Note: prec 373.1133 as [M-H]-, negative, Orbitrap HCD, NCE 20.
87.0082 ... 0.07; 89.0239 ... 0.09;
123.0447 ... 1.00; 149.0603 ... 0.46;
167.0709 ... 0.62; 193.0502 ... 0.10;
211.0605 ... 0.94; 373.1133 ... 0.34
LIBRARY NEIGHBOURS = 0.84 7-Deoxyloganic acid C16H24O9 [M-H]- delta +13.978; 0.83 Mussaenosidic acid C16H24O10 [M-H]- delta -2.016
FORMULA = C16H22O10
NEUTRAL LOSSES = C6H10O5 (an anhydrohexose) to 211.0605, C6H12O6 (a hexose) to 193.0502
CLASS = Terpene glycosides
GROUPS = carboxylic acid, alcohol, glycoside
SMILES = O=C(O)C1=COC(OC2OC(CO)C(O)C(O)C2O)C2C(CO)=CCC12
NAME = Geniposidic acid
